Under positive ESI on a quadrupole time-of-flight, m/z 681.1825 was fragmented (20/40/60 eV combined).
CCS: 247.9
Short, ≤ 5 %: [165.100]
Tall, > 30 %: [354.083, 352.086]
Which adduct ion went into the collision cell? [2M+Na]+
What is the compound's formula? C14H20ClN3O2S
Deduce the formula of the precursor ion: C28H40Cl2N6NaO4S2+
Annotated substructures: amide, urea, thiophene, aryl chloride
Assigned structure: CC(=O)N1CCCN(C(=O)NCCc2ccc(Cl)s2)CC1
